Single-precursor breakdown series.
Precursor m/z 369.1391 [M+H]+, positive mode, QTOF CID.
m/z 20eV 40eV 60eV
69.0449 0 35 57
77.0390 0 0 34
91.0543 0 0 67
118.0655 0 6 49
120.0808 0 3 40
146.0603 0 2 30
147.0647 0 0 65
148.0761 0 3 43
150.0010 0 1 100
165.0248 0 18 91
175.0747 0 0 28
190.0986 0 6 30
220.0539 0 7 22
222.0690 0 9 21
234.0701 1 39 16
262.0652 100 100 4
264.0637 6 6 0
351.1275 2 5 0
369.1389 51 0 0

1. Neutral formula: C19H20N4O2S
2. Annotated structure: COc1ccc(-n2c(C)nnc2SCC(=O)Nc2ccc(C)cc2)cc1
